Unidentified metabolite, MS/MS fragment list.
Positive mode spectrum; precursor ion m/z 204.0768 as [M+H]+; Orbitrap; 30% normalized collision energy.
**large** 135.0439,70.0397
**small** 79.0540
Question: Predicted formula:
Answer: C10H9N3O2
Question: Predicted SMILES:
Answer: C(=O)(O)c1ccccc1Cn1cncn1
